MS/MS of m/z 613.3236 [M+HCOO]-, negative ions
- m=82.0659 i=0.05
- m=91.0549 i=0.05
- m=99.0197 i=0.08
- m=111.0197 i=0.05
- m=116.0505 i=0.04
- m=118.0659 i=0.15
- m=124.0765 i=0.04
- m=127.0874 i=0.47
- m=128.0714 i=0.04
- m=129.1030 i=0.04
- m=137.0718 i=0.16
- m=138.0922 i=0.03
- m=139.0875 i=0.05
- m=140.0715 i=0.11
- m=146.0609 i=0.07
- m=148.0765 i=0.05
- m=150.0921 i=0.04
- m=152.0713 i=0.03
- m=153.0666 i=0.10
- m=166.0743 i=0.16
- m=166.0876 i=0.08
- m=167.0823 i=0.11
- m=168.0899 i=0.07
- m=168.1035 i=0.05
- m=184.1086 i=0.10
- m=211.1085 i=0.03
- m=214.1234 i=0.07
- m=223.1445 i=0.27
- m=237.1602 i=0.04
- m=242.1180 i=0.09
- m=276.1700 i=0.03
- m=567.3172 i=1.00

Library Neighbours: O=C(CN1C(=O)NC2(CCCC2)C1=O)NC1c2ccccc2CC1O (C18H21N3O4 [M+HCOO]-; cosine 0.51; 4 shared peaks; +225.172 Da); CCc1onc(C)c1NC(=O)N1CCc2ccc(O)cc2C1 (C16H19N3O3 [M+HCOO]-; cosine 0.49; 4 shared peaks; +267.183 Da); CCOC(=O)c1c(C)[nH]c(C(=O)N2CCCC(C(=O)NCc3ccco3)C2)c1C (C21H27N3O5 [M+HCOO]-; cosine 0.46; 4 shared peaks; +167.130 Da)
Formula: C31H44N4O6
Fragments: 567.3172 C31H43N4O6-; 91.0549 C7H7-
Groups: lactam, ketone, benzene ring, piperidine, epoxide
Smiles: CC(C)CC1NC(=O)C(Cc2ccccc2)NC(=O)C(CCCCCC(=O)C2CO2)NC(=O)C2CCCCN2C1=O
Instrument: Orbitrap ID-X
Collision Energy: NCE 15/20/60 merged
